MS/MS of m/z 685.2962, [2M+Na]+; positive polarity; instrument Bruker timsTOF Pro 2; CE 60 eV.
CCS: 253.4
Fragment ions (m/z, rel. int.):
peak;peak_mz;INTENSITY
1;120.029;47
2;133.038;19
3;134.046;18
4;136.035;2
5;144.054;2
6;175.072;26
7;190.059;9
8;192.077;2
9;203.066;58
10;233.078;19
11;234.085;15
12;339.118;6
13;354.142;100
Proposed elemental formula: C17H21N3O4. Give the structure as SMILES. C(=O)(COc1c(C)cccc1C)N1CCOCC1c1nnc(C)o1.
